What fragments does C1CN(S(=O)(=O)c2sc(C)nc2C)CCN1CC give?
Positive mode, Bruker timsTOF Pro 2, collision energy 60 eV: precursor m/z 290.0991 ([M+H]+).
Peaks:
Dominant (30-100%): 72.080. Intermediate (5-30%): 70.065 99.092. Minor (0-5%): 70.995 71.072 84.068.
